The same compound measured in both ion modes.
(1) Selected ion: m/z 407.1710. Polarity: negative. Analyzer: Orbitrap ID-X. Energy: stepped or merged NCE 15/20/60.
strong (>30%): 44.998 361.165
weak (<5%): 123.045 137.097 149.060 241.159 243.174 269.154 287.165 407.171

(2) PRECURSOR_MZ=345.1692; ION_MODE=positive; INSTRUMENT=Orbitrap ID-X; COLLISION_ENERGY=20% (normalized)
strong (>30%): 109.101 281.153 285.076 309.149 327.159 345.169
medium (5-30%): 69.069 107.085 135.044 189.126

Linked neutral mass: 362.1728 from 407.1710 as [M+HCOO]-, 362.1725 from 345.1692 as [M+H-H2O]+
- MolecularFormula: C20H26O6
- Main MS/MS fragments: from the [M+H-H2O]+ precursor, 327.159 C20H23O4+; 309.149 C20H21O3+; 281.153 C19H21O2+; 109.101 C8H13+; 107.085 C8H11+
- What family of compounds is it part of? Lipids and lipid-like molecules > Prenol lipids
- Which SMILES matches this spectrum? CC1(C)CCC2OC(=O)C34C(=O)C(=C)C(CCC3C23COC(O)C13)C4O
- What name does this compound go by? Enmein, 13-deoxy-19-hydroxy-, (19R)-
